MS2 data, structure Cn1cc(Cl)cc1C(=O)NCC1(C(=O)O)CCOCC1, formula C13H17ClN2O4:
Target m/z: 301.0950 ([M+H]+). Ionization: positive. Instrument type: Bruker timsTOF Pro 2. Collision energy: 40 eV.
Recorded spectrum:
142.0063 / 999 <C6H5ClNO+>
114.0115 / 119 <C5H5ClN+>
97.0656 / 60 <C6H9O+>
86.9999 / 42
78.0345 / 36 <C5H4N+>
